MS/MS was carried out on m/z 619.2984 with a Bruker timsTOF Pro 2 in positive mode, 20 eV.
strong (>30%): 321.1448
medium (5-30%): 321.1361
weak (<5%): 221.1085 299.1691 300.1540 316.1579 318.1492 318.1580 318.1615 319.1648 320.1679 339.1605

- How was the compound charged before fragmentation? [2M+Na]+
- Elemental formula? C15H18N6O
- In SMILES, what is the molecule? CCn1cc(CNc2ccc(-n3cc(CO)nn3)cc2)cn1
